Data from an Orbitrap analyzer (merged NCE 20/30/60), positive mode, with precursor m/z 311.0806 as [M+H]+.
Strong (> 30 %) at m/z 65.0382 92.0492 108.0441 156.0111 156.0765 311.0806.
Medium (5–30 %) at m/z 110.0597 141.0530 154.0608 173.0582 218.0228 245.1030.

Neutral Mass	310.0736
Formula	C12H14N4O4S
Rdbe	8
Class	Benzene and substituted derivatives / Benzenesulfonamides
Smiles	COc1cc(NS(=O)(=O)c2ccc(N)cc2)nc(OC)n1
Name	sulfadimethoxine
